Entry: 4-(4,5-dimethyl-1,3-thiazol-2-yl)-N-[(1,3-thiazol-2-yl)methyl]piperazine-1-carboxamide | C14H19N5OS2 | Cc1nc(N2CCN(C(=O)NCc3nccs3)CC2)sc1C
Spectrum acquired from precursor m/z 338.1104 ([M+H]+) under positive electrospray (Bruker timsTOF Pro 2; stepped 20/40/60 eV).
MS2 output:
weak: 87.0271; 128.0534; 129.0494; 167.0646
medium: 153.0491; 154.0551; 155.0645; 224.0861
strong: 98.0066; 141.0125; 198.1069; 338.1114
CCS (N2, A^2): 168.1
